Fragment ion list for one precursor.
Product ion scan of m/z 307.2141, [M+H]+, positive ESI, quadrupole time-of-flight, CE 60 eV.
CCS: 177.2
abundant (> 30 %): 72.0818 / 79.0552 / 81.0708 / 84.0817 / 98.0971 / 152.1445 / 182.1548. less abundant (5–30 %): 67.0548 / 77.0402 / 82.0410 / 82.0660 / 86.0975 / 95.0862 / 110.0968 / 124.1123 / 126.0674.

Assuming [M+H]+, what neutral mass results? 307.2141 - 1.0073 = 306.2068 Da.
Exam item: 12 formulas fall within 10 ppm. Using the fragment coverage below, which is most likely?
C13H27FN4O3 +0.3 ppm, 100%
C14H31N2O3P -1.3 ppm, 90%
C16H26N4O2 +4.1 ppm, 100%
C11H24F2N8 -7.8 ppm, 95%
C9H23FN10O +9.1 ppm, 89%
Tie-break: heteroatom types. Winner C16H26N4O2 (+4.1 ppm, RDBE 6); runner-up C13H27FN4O3 needs more element kinds.
Explained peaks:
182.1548 C11H20NO+, loss of C5H7N3O
152.1445 C10H18N+, loss of C6H9N3O2
98.0971 C6H12N+, loss of C10H15N3O2
84.0817 C5H10N+, loss of C11H17N3O2
81.0708 C6H9+, loss of C10H18N4O2
79.0552 C6H7+, loss of C10H20N4O2
72.0818 C4H10N+, loss of C12H17N3O2
Suggested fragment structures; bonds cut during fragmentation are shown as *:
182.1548 *CN1CC(C)(C)OC2(CCCC2)C1
81.0708 *CC1(*)CCCC1
79.0552 *CC1(*)CCCC1
Verdict: CC1(C)CN(Cc2nnc3n2CCOC3)CC2(CCCC2)O1 (formula C16H26N4O2).
